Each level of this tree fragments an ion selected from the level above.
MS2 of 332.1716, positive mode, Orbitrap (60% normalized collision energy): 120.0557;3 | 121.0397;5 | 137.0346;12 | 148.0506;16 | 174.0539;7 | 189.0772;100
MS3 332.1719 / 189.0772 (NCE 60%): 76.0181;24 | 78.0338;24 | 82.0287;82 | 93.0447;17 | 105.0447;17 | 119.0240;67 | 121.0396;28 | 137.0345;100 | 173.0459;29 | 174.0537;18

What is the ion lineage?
C16H22N5O3+, minus C7H13NO2 gives C9H9N4O+
- What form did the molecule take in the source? [M+H]+
- Composition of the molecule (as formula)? C16H21N5O3
- Predicted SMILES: Cc1nn(C)c2ncc(NC(=O)N3CCOC4(CCOC4)C3)cc12
- Identify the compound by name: N-{1,3-dimethyl-1H-pyrazolo[3,4-b]pyridin-5-yl}-2,6-dioxa-9-azaspiro[4.5]decane-9-carboxamide
